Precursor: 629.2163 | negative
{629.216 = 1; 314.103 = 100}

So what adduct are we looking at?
[2M-H]-
State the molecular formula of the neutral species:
C17H17NO5
Instrument:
Bruker timsTOF Pro 2
Collision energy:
20 eV
Collision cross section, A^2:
252.0
